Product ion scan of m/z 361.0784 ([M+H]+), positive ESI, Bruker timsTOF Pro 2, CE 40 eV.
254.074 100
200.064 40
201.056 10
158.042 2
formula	C13H14F2N4O4S
precursor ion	C13H15F2N4O4S+
smiles	CN1CCC(c2nc(-c3cc(OCC(F)F)ccn3)no2)S1(=O)=O
